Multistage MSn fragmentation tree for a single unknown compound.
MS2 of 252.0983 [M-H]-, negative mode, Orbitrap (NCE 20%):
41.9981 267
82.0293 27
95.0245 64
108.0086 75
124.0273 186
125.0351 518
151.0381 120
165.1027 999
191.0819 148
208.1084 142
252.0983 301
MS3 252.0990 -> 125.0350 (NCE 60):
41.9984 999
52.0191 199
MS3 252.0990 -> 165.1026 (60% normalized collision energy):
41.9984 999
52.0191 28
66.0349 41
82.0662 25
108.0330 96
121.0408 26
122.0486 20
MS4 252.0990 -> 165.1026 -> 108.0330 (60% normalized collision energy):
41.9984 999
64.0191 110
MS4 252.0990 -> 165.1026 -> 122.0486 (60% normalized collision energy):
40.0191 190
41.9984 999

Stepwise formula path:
C11H14N3O4- -(C6H9NO2)-> C5H5N2O2-
Top-ranked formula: C11H15N3O4
Putative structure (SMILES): CC(C)CC(NC(=O)c1ccc(=O)[nH]n1)C(=O)O
Identify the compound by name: (2S)-4-methyl-2-[(6-oxo-1,6-dihydropyridazin-3-yl)formamido]pentanoic acid
